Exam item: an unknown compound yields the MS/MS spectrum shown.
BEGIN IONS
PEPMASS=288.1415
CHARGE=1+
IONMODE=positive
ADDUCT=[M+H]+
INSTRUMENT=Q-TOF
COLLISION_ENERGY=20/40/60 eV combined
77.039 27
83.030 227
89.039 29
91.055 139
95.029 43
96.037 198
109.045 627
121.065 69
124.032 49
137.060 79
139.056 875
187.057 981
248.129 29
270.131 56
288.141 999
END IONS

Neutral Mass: 287.1333
Precursor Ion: C14H20F2NO3+
Fragments: 270.131 C14H18F2NO2+, 187.057 C9H9F2O2+, 139.056 C8H8FO+, 137.060 C8H9O2+, 124.032 C7H5FO+, 121.065 C8H9O+, 109.045 C7H6F+, 91.055 C7H7+
Neutral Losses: H2O (water) to 270.131
Diagnostic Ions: 91.055 = benzyl/tropylium, 77.039 = phenyl
Formula: C14H19F2NO3
Rdbe: 5
Groups: alcohol; methoxy; secondary amine; benzene ring
Smiles: COc1ccc(OC(F)F)c(CNC2CCC(O)C2)c1
